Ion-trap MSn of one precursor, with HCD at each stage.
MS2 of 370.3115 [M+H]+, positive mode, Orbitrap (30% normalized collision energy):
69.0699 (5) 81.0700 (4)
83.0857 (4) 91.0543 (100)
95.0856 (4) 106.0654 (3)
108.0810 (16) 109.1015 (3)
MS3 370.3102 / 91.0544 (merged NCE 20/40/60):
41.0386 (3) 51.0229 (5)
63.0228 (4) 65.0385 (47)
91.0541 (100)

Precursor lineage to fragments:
C25H40NO+, minus C18H33NO gives C7H7+
1. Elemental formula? C25H39NO
2. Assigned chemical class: Fatty Acyls
3. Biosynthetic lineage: Fatty acids / Fatty amides
4. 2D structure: CCCCCC=CCC=CCCCCCCCC(=O)NCc1ccccc1
5. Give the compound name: N-Benzyl Linoleamide
